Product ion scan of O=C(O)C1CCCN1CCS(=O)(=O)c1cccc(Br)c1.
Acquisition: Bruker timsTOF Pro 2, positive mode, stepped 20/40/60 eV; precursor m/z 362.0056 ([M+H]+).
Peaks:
BIG PEAKS (30-100%) at m/z 96.0809 315.9999.
MID-SIZE PEAKS (5-30%) at m/z 68.0499 69.0577 70.0653 82.0652 97.0888 100.0761 128.0707 362.0077.
SMALL PEAKS (0-5%) at m/z 84.0814 94.0656 112.0756 154.9495.
CCS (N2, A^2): 171.9
